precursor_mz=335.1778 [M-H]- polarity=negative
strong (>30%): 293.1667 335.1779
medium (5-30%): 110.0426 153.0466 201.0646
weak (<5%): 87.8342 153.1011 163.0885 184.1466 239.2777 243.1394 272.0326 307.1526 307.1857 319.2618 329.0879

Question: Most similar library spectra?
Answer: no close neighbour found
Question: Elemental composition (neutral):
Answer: C18H25FN2O3
Question: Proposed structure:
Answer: C(=O)(c1cc(NC(C)=O)ccc1F)N1CCC(OCC(C)C)CC1
Question: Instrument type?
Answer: Bruker timsTOF Pro 2
Question: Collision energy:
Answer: 40 eV
Question: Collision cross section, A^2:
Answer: 196.7
